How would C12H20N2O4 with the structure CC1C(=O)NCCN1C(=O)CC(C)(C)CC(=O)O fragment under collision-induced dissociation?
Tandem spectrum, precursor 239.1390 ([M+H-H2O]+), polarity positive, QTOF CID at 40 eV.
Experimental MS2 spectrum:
strong (>30%): 113.071
medium (5-30%): 140.107 83.049 211.145 71.060 70.066
weak (<5%): 97.065 69.071 72.045 87.092 70.029 86.059
